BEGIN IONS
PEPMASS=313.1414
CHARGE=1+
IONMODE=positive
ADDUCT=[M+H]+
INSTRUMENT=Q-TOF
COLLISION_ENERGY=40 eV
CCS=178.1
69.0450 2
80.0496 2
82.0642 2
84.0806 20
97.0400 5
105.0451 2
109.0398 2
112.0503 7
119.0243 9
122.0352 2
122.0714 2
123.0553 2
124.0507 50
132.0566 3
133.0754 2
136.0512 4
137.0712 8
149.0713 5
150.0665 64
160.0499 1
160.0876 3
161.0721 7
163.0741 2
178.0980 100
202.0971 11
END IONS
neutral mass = 312.1335
precursor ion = C15H17N6O2+
fragments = 202.0971 C11H12N3O+; 178.0980 C9H12N3O+; 150.0665 C7H8N3O+; 124.0507 C5H6N3O+; 84.0806 C5H10N+
diagnostic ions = 84.0806 = tetrahydropyridinium (piperidine type)
formula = C15H16N6O2
rdbe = 11
groups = amide, nitrile, piperidine
smiles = N#Cc1c[nH]c(C(=O)NC2CCCN(c3ncc[nH]c3=O)C2)c1
